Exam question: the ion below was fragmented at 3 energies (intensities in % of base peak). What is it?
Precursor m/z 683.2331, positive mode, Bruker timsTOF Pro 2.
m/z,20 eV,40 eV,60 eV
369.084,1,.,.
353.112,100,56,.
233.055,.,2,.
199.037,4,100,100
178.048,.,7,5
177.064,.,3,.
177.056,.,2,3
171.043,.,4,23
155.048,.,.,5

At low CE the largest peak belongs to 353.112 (C17H18N2NaO5+); by high CE, 199.037 (C10H8NaO3+) is largest.
Q: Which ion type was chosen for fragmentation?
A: [2M+Na]+
Q: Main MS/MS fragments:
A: 353.112 C17H18N2NaO5+, 199.037 C10H8NaO3+, 171.043 C9H8NaO2+
Q: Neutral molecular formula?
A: C17H18N2O5
Q: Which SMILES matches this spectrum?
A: CC(C)c1cc(C(=O)NC(C(=O)O)c2ccc3c(c2)CCO3)no1
